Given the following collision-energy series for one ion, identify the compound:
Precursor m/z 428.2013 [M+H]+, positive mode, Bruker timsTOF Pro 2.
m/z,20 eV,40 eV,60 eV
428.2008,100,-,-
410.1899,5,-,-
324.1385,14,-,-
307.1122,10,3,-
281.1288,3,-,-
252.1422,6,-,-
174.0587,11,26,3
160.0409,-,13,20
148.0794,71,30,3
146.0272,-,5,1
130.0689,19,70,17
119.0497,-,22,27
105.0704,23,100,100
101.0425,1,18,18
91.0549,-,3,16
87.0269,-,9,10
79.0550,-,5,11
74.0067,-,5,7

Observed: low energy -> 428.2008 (C23H30N3O3S+) base peak; high energy -> 105.0704 (C8H9+) base peak.
fragments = 174.0587 C7H12NO2S+, 160.0409 C9H6NO2+, 148.0794 C6H14NOS+, 130.0689 C6H12NS+, 119.0497 C8H7O+, 105.0704 C8H9+, 101.0425 C5H9S+, 91.0549 C7H7+
formula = C23H29N3O3S
smiles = Cc1ccc(CNC(=O)c2cccc(CNC(=O)N3CCS(=O)CC(C)C3)c2)cc1
